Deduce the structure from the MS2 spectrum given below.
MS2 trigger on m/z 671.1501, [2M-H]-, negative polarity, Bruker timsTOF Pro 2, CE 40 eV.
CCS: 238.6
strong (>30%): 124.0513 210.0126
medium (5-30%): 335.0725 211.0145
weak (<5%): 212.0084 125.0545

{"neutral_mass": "336.0789", "precursor_ion": "C30H27Cl2F2N8O4-", "formula": "C15H14ClFN4O2", "smiles": "c1(F)cc(N2CC(NC(=O)Cc3ccn[nH]3)CC2=O)ccc1Cl"}
